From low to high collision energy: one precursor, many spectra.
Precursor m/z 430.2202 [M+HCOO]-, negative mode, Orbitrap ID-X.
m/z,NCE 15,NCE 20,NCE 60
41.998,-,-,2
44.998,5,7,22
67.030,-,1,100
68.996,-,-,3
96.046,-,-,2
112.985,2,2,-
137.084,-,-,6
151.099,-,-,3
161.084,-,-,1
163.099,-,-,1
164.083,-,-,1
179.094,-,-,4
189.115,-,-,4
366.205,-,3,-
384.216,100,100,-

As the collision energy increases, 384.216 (C19H26N7O2-) gives way to 67.030 (C3H3N2-) as the dominant ion.
1. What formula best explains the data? C19H27N7O2
2. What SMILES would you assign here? CN(C)c1cc(N2CC(O)CC2CNC(=O)C2CC(n3ccnc3)C2)ncn1
